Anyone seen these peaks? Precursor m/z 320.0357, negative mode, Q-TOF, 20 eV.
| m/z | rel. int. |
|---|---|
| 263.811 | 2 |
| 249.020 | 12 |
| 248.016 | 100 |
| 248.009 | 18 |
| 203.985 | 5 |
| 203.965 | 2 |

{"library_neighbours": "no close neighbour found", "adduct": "[M-H]-", "formula": "C12H16ClNO5S", "fragments": "248.016 C9H11ClNO3S-", "smiles": "COc1cc(C)c(S(=O)(=O)N(C)CCC(=O)O)cc1Cl", "name": "3-(N-methyl-5-chloro-4-methoxy-2-methylbenzenesulfonamido)propanoic acid"}
